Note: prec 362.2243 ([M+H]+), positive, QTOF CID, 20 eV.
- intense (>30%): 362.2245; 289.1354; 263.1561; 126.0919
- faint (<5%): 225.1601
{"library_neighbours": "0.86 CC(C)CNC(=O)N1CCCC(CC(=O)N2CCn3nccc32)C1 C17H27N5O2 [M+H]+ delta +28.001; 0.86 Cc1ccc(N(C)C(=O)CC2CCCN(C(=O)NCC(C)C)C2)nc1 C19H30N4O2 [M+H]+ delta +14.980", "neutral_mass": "361.2166", "formula": "C20H28FN3O2", "precursor_ion": "C20H29FN3O2+", "fragments": "289.1354 C16H18FN2O2+, 263.1561 C15H20FN2O+, 126.0919 C7H12NO+", "groups": "amide; urea; benzene ring; piperidine; aryl fluoride", "smiles": "CC(C)CNC(=O)N1CCCC(CC(=O)N2CCc3cc(F)ccc32)C1", "name": "3-[2-(5-fluoro-2,3-dihydro-1H-indol-1-yl)-2-oxoethyl]-N-(2-methylpropyl)piperidine-1-carboxamide"}
